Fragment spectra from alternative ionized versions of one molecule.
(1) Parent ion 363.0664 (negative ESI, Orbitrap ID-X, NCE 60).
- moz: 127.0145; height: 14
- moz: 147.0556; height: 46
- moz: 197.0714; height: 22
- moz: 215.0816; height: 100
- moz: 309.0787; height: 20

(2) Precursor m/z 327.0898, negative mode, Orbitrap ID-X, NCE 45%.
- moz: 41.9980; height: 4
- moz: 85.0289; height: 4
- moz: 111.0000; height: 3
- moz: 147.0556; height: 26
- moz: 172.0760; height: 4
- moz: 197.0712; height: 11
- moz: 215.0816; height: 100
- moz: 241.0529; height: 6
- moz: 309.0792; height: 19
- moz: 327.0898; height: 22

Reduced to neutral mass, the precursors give 328.0970 from 363.0664 as [M+Cl]-, 328.0971 from 327.0898 as [M-H]-.
Molecular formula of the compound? C18H17ClN2O2
Identify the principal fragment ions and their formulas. from the [M+Cl]- precursor, 309.0787 C18H14ClN2O-, 215.0816 C12H11N2O2-, 197.0714 C12H9N2O-, 147.0556 C8H7N2O-
Structure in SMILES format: Cc1c(NC(=O)c2cccc(Cl)c2)cccc1NC(=O)C1CC1
